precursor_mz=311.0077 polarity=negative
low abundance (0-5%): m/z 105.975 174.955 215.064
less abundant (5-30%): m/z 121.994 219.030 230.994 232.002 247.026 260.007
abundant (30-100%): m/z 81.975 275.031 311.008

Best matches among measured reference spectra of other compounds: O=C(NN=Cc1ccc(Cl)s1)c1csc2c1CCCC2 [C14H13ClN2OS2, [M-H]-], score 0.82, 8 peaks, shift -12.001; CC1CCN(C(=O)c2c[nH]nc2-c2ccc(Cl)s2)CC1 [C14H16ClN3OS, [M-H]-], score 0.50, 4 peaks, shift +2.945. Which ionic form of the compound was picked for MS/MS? [M-H]-. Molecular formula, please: C13H13ClN2OS2. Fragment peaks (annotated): 275.031 C13H11N2OS2-; 260.007 C12H8N2OS2-; 121.994 C5H2N2S-. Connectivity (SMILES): CCc1c(C(=O)NN=Cc2ccc(Cl)s2)csc1C. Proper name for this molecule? N'-[(5-chloro-2-thienyl)methylene]-4-ethyl-5-methyl-3-thiophenecarbohydrazide. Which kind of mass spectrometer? Orbitrap ID-X. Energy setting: stepped or merged NCE 20/30/60.
